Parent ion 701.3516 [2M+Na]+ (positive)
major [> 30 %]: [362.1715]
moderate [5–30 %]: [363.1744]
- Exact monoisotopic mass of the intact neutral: 339.1808
- Top-ranked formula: C17H21N7O
- Which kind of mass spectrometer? Bruker timsTOF Pro 2
- CE: 40 eV
- Collision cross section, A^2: 267.4
